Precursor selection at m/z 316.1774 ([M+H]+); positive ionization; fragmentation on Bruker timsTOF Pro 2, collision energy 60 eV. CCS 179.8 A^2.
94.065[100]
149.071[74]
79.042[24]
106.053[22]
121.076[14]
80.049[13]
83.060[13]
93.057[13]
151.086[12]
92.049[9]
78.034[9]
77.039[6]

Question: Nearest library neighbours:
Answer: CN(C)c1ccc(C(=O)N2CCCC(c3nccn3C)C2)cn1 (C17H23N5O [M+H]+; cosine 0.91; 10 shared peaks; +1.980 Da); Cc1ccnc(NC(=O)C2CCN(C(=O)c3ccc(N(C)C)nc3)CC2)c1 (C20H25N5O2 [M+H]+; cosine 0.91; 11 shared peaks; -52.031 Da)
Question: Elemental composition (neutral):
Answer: C16H21N5O2
Question: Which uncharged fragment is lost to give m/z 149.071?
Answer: C8H13N3O
Question: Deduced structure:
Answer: CN(C)c1ccc(C(=O)NC2CCOC2c2ccnn2C)cn1
